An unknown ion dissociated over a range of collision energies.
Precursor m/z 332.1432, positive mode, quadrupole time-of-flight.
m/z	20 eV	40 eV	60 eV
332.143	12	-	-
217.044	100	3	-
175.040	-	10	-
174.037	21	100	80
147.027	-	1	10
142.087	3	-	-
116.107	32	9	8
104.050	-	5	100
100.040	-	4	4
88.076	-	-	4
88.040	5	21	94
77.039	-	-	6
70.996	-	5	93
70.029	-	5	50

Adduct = [M+H]+
Formula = C17H21N3O2S
Name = 5-methyl-N-[(2-phenyl-1,3-thiazol-4-yl)methyl]-1,4-oxazepane-4-carboxamide
Smiles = CC1CCOCCN1C(=O)NCc1csc(-c2ccccc2)n1
